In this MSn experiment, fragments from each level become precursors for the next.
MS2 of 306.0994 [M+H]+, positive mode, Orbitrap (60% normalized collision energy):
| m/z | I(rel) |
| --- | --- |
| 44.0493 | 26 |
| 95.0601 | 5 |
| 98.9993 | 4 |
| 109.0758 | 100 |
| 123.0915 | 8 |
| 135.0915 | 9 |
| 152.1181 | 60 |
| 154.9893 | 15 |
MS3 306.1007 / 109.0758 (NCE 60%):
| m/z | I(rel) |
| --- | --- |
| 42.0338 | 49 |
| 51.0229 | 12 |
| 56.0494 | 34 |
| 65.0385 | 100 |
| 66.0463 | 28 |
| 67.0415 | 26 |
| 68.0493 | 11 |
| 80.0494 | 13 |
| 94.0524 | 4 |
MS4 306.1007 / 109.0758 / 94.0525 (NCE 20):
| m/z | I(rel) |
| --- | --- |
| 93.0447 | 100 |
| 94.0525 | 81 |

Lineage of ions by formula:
C15H17ClN3O2+, minus C9H8ClNO2 gives C6H9N2+, minus CH3 gives C5H6N2+
1. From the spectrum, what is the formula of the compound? C15H16ClN3O2
2. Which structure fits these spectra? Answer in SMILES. Cn1ncc2c1CCCN(C(=O)c1ccc(Cl)cc1O)C2
